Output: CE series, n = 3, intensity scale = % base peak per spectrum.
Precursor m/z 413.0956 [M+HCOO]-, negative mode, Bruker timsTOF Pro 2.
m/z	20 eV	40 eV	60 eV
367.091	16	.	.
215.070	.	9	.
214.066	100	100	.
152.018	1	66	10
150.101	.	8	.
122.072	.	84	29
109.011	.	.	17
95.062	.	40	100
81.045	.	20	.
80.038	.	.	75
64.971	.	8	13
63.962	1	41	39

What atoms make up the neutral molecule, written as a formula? C15H20N4O3S2. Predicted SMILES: Cn1cc(C2CS(=O)(=O)CCN2C(=O)NCCc2ccsc2)cn1.
